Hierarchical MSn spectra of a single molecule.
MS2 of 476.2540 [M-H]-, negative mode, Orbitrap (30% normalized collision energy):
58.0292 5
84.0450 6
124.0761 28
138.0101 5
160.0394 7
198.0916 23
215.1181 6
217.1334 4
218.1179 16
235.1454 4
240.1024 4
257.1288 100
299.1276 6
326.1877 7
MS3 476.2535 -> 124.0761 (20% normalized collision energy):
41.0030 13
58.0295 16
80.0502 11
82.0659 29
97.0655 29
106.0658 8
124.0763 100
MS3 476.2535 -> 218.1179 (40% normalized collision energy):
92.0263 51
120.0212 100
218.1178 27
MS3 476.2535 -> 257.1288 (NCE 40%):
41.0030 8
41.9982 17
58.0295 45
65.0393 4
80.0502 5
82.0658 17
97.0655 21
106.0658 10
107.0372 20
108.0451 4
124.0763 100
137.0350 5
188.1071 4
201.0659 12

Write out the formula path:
C28H34N3O4- -(C21H24N2O3)-> C7H10NO-
C28H34N3O4- -(C15H18N2O2)-> C13H16NO2-
C28H34N3O4- -(C13H17NO2)-> C15H17N2O2-
{"formula": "C28H35N3O4", "class": "Benzenoids > Benzene and substituted derivatives > Benzoic acids and derivatives", "smiles": "COc1ccc(C(=O)N(C2CCCC2)C2(C(=O)NCc3ccccc3)CCN(C(C)=O)CC2)cc1", "name": "1-ACETYL-N-BENZYL-4-(N-CYCLOPENTYL4-METHOXYBENZAMIDO)PIPERIDINE-4-CARBOXAMIDE"}
